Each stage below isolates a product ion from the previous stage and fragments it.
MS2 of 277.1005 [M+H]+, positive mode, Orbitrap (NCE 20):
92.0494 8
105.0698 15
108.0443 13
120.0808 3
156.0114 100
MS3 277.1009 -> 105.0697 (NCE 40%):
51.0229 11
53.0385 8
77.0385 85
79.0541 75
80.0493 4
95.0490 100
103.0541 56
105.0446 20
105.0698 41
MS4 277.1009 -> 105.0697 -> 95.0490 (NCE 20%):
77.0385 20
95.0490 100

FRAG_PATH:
C14H17N2O2S+ -(C6H8N2O2S)-> C8H9+
State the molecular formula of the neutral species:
C14H16N2O2S
What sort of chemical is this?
Benzenesulfonamides
Structure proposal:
Nc1ccc(S(=O)(=O)NCCc2ccccc2)cc1
